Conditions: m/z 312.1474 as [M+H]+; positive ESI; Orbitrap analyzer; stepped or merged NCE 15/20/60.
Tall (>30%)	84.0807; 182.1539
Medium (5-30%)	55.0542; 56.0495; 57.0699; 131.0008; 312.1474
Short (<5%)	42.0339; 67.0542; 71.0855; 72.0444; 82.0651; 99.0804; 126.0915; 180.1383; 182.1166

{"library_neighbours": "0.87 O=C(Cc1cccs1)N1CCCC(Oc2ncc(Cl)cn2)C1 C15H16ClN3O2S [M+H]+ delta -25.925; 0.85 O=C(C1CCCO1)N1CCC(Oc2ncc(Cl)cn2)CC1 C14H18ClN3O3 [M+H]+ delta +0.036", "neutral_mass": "311.1401", "formula": "C15H22ClN3O2", "fragments": "182.1539 C11H20NO+, 84.0807 C5H10N+, 56.0495 C3H6N+", "diagnostic_ions": "84.0807 = tetrahydropyridinium (piperidine type), 57.0699 = butyl cation", "rdbe": "6", "groups": "amide, piperidine, pyrimidine, aryl chloride", "smiles": "CC(C)(C)CC(=O)N1CCC(Oc2ncc(Cl)cn2)CC1"}
